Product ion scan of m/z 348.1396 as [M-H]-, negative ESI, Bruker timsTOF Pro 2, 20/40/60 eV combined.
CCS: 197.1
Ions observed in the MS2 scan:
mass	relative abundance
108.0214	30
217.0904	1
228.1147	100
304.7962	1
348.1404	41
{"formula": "C17H23N3O3S", "smiles": "CCC(C(=O)Nc1cnn(CCS(=O)(=O)CC)c1)c1ccccc1"}
